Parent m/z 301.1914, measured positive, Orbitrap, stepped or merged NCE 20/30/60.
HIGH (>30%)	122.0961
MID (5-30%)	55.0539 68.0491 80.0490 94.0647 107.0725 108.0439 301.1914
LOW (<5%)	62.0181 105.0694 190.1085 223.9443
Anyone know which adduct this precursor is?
[M+H]+
Anyone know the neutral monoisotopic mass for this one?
300.1838
Precursor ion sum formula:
C18H25N2O2+
For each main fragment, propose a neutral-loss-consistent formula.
122.0961 C8H12N+; 80.0490 C5H6N+; 55.0539 C4H7+
What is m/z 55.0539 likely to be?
C4H7+
The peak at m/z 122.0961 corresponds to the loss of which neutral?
C10H13NO2
Candidate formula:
C18H24N2O2
Double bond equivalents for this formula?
8
Which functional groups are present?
amide; benzene ring
Resolved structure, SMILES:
CC(C)Oc1ccc(NC(=O)C(C(C)C)n2cccc2)cc1
